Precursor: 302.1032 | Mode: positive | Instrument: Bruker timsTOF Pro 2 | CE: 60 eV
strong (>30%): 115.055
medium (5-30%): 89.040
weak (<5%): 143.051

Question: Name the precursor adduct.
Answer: [M+H]+
Question: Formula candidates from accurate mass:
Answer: C9H21ClN3O4P (+0.3 ppm), C9H15N7O3S (+0.7 ppm), C16H15NO5 (+3.0 ppm), C15H16N3O2P (-6.9 ppm), C10H24NO3PS2 (+8.0 ppm); 37 CHNOPSFCl formulas within 10 ppm
Question: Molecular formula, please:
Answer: C16H15NO5
Question: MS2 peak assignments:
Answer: 143.051 C10H7O+, 115.055 C9H7+, 89.040 C7H5+
Question: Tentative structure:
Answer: O=C(O)C1COCCN1C(=O)c1cccc(-c2ccoc2)c1
Question: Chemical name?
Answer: 4-[3-(furan-3-yl)benzoyl]morpholine-3-carboxylic acid
